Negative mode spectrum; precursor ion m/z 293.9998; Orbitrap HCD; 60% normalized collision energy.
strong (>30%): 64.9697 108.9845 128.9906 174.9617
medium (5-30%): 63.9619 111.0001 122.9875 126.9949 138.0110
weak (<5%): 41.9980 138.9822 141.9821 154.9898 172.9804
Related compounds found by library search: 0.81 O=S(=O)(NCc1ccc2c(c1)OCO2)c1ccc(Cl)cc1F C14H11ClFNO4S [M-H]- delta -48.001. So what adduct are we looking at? [M-H]-. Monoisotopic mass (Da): 295.0081. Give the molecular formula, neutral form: C10H11ClFNO4S. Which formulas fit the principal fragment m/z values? 174.9617 C6H4ClO2S-; 128.9906 C6H3ClF-; 111.0001 C6H4Cl-; 108.9845 C6H2Cl-; 64.9697 HO2S-; 63.9619 O2S-. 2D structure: CN(CCC(=O)O)S(=O)(=O)c1ccc(Cl)cc1F.
